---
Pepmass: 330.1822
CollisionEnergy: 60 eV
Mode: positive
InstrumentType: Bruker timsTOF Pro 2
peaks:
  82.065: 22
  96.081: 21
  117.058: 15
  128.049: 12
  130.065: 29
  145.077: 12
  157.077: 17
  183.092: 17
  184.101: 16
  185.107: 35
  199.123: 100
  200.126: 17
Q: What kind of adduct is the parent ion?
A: [M+H]+
Q: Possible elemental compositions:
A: C18H23N3O3 (+3.0 ppm), C12H24N7O2P (+6.1 ppm), C12H28ClN3O5 (+9.6 ppm); 34 CHNOPSFCl formulas within 10 ppm
Q: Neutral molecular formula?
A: C18H23N3O3
Q: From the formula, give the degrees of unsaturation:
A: 9
Q: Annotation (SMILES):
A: n1(-c2ccccc2)cc(CNC(=O)C(C)(C)C(=O)O)c(C(C)C)n1
